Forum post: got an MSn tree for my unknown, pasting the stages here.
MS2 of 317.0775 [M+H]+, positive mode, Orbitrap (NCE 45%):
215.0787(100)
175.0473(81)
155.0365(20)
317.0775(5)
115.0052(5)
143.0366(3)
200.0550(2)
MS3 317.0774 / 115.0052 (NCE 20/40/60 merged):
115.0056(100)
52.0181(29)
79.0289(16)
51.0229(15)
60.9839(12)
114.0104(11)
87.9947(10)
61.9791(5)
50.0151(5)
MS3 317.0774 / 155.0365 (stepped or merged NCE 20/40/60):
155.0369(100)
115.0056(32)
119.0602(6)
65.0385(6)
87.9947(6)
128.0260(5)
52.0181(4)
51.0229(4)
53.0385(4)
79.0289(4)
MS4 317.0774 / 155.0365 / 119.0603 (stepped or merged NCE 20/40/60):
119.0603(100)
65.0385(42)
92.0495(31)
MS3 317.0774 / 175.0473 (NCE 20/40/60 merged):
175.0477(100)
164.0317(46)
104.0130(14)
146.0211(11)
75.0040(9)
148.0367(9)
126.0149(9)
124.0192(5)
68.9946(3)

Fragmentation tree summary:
C13H13ClF3N4+, minus C9H9F3N2 gives C4H4ClN2+
C13H13ClF3N4+, minus C6H5F3N2 gives C7H8ClN2+, minus ClH gives C7H7N2+
C13H13ClF3N4+, minus C6H7ClN2 gives C7H6F3N2+
formula	C13H12ClF3N4
smiles	FC(F)(F)c1ccc(N2CC(Cn3cc(Cl)cn3)C2)nc1
name	2-{3-[(4-chloro-1H-pyrazol-1-yl)methyl]azetidin-1-yl}-5-(trifluoromethyl)pyridine
